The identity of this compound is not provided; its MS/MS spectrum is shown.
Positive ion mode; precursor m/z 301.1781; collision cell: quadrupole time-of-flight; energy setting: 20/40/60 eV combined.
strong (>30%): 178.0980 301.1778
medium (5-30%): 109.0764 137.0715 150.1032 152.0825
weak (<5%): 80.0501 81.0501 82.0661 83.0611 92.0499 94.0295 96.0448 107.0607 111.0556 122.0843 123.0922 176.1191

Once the [M+H]+ adduct is accounted for, M = 301.1781 - 1.0073 = 300.1708 Da.
There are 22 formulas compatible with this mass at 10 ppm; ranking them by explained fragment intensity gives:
C12H21FN6O2 -0.6 ppm, 95%
C13H25N4O2P -2.3 ppm, 95%
C15H20N6O +3.2 ppm, 95%
C12H24N6OS -8.0 ppm, 95%
Fragment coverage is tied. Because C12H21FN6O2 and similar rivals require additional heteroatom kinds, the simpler C15H20N6O is chosen (+3.2 ppm; RDBE 9).
Taking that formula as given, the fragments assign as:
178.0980 C9H12N3O+, loss of C6H9N3
152.0825 C7H10N3O+, loss of C8H11N3
150.1032 C8H12N3+, loss of C7H9N3O
137.0715 C7H9N2O+, loss of C8H12N4
111.0556 C5H7N2O+, loss of C10H14N4
109.0764 C6H9N2+, loss of C9H12N4O
107.0607 C6H7N2+, loss of C9H14N4O
Give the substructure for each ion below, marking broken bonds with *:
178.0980 *CCN(CC*)c1cc(OC)ncn1
111.0556 *c1cc(OC)ncn1
109.0764 *c1nc(C)ncc1C
107.0607 *c1nc(C)ncc1C
We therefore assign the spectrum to COc1cc(N2CCN(c3nc(C)ncc3C)CC2)ncn1, a compound of formula C15H20N6O.
